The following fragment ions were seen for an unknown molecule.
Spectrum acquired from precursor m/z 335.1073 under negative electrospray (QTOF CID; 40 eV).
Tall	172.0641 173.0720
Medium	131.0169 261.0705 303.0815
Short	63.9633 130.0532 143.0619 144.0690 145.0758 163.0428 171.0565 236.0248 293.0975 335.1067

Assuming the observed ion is [M-H]-, M is 335.1073 + 1.0073 = 336.1146 Da.
formula_candidates=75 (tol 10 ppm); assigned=C16H20N2O4S; error=+0.6 ppm; rdbe=8
Key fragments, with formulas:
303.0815 C15H15N2O3S-, loss of methanol (CH4O)
261.0705 C13H13N2O2S-, loss of C3H6O2 (methyl acetate or propionic acid)
173.0720 C10H9N2O-, loss of C6H10O3S
131.0169 C5H7O2S-, loss of C11H12N2O2
Fragment-to-structure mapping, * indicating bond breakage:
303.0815 *C(CS(=O)(=O)Nc1cccc(-c2ncco2)c1C)C1CC1
173.0720 *Nc1cccc(-c2ncco2)c1C
131.0169 *C(CS(*)(=O)=O)C1CC1
What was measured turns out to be c1(-c2cccc(NS(=O)(=O)CC(OC)C3CC3)c2C)ncco1, i.e. C16H20N2O4S.
